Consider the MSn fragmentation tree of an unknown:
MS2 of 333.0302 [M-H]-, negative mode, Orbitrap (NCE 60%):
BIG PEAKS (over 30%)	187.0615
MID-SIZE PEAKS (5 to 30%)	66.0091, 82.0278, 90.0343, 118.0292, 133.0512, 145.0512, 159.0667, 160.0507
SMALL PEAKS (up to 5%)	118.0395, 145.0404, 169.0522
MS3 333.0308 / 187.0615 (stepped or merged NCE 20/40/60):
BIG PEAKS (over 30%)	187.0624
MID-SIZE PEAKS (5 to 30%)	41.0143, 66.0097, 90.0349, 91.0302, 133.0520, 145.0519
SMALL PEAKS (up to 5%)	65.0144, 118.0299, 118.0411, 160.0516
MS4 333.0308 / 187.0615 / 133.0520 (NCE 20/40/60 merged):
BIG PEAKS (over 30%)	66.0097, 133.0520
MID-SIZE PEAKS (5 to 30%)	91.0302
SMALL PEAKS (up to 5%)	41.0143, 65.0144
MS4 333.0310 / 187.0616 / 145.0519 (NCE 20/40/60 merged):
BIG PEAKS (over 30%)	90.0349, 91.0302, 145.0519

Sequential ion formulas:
C15H11Cl2N4O-, minus C6H4Cl2 gives C9H7N4O-, minus C3H2O gives C6H5N4-
C15H11Cl2N4O-, minus C6H4Cl2 gives C9H7N4O-, minus C2H2O gives C7H5N4-
1. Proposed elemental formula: C15H12Cl2N4O
2. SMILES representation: O=C1CCCC2=C1C(c1ccc(Cl)cc1Cl)n1ncnc1N2
